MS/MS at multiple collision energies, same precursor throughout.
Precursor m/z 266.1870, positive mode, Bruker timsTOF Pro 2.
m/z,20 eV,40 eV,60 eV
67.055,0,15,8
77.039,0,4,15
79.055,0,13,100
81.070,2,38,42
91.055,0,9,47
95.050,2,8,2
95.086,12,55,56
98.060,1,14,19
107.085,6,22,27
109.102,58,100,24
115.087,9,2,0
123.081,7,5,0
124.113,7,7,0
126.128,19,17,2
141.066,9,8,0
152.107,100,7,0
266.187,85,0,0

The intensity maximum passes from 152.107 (C9H14NO+) at low energy to 79.055 (C6H7+) at high energy.
Note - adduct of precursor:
[M+H]+
Empirical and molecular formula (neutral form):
C14H23N3O2
Translate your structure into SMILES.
O=C1CC(CNC(=O)N2CC3(CCCCC3)C2)CN1
